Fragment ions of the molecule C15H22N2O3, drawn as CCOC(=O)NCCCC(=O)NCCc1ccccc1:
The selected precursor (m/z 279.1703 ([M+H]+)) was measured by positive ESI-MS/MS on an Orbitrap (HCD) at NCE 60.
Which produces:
abundant: 86.0600 [C4H8NO+] 105.0698 [C8H9+]
less abundant: 69.0334 [C4H5O+]
low abundance: 79.0541 [C6H7+] 103.0542 [C8H7+] 130.0500 [C5H8NO3+] 190.1231 [C12H16NO+]
